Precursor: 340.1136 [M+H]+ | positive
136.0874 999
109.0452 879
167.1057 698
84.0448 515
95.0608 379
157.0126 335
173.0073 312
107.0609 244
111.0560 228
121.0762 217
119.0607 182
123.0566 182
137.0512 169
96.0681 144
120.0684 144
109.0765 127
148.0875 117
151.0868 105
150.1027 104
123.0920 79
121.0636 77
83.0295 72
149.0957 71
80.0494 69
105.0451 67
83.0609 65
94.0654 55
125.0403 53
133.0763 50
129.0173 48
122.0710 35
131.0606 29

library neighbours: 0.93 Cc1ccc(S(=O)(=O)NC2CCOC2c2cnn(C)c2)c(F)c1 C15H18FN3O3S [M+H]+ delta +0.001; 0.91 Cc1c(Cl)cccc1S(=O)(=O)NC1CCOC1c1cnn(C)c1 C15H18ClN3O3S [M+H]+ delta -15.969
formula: C15H18FN3O3S
fragments: 173.0073 C7H6FO2S+; 157.0126 C7H6FOS+; 136.0874 C7H10N3+; 121.0762 C7H9N2+; 109.0452 C7H6F+; 107.0609 C6H7N2+; 95.0608 C5H7N2+; 84.0448 C4H6NO+
smiles: Cc1ccc(F)c(S(=O)(=O)NC2CCOC2c2cnn(C)c2)c1
instrument: Bruker timsTOF Pro 2
collision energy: 40 eV
